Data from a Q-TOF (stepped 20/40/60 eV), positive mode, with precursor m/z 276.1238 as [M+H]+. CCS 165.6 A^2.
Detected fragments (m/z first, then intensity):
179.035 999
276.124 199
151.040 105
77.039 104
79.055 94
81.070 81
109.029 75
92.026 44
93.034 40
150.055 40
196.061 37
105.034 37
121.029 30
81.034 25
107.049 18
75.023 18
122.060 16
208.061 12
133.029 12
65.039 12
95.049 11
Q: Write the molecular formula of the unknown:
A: C15H17NO4
Q: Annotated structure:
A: O=C(O)COc1cccc(C(=O)NCC2CC=CC2)c1
